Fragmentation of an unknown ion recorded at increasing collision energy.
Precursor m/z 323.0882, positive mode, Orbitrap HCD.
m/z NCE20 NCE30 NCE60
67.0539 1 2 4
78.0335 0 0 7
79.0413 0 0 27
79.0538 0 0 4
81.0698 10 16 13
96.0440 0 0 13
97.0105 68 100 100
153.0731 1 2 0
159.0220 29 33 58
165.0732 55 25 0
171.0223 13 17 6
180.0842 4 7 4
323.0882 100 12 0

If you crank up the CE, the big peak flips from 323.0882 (C15H19N2O2S2+) to 97.0105 (C5H5S+).
ADDUCT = [M+H]+
FRAGMENTS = 171.0223 C6H7N2O2S+, 165.0732 C10H13S+, 159.0220 C5H7N2O2S+, 97.0105 C5H5S+, 81.0698 C6H9+, 79.0413 C5H5N+
FORMULA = C15H18N2O2S2
SMILES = O=S(=O)(NCC1(c2ccsc2)CCCC1)c1cccnc1
